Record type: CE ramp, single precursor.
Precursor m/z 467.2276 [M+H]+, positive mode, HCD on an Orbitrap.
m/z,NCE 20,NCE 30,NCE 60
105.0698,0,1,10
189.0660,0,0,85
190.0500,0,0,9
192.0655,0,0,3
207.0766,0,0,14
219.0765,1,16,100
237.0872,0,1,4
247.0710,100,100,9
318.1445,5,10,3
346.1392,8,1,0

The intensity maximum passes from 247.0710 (C12H11N2O4+) at low energy to 219.0765 (C11H11N2O3+) at high energy.
Which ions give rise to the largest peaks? 247.0710 C12H11N2O4+; 219.0765 C11H11N2O3+; 207.0766 C10H11N2O3+; 189.0660 C10H9N2O2+; 105.0698 C8H9+. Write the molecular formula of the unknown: C25H30N4O5. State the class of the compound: Carboxylic acids and derivatives / Amino acids, peptides, and analogues. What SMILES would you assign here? COc1cc2ncn(CC(=O)NC(C(=O)NCCc3ccccc3)C(C)C)c(=O)c2cc1OC.
